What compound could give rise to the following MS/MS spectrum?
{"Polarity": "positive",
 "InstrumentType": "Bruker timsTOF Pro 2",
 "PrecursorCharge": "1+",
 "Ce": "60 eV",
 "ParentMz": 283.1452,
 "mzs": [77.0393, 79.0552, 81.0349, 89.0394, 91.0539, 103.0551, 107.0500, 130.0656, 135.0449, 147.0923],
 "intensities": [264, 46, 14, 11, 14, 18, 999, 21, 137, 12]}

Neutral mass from [M+H]+: 283.1452 - 1.0073 = 282.1379 Da.
Taking C17H18N2O2 from the 23 candidates at 10 ppm (+3.9 ppm error, RDBE 10).
Which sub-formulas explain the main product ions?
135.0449 C8H7O2+, loss of C9H12N2
107.0500 C7H7O+, loss of C10H12N2O
79.0552 C6H7+, loss of C11H12N2O2
77.0393 C6H5+, loss of C11H14N2O2; phenyl
Structure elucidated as O=C(O)c1ccc(CN2CCCC2c2ccncc2)cc1; its formula is C17H18N2O2.
